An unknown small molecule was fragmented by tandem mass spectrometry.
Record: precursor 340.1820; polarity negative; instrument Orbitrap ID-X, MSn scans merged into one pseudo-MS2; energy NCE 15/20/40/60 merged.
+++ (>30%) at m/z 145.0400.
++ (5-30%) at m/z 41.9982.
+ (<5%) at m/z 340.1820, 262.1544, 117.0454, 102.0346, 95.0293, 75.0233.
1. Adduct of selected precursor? [M-H]-
2. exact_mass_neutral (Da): 341.1903
3. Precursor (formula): C20H23FN3O-
4. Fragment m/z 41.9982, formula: CNO-
5. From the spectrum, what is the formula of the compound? C20H24FN3O
6. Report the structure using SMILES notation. CCN(CC)CCN1C(=O)c2ccccc2NC1c1cccc(F)c1
